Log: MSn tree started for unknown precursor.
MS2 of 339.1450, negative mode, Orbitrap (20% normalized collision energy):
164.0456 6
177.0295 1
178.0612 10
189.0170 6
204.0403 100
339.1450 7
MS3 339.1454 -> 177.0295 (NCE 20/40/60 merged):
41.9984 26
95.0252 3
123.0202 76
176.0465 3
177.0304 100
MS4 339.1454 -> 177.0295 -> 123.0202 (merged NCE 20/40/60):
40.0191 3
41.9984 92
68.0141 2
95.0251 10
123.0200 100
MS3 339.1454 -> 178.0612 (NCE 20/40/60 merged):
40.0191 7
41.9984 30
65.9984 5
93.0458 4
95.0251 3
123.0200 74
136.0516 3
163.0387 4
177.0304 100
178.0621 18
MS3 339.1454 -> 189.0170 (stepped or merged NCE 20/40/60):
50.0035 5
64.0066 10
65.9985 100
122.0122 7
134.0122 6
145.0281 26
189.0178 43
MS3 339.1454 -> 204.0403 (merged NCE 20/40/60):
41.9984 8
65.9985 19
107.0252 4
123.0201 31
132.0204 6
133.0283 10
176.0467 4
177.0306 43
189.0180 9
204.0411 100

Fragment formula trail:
C18H19N4O3- -(C10H14N2)-> C8H5N2O3- -(C3H2O)-> C5H3N2O2-
C18H19N4O3- -(C10H11NO)-> C8H8N3O2-
C18H19N4O3- -(C10H16N)-> C8H3N3O3-
C18H19N4O3- -(C9H13N)-> C9H6N3O3-
adduct	[M-H]-
formula	C18H20N4O3
name	2-{3,6-DIMETHYL-4-OXO-4H,5H-[1,2]OXAZOLO[5,4-D]PYRIMIDIN-5-YL}-N-(2,4,6-TRIMETHYLPHENYL)ACETAMIDE
smiles	Cc1cc(C)c(NC(=O)Cn2c(C)nc3onc(C)c3c2=O)c(C)c1
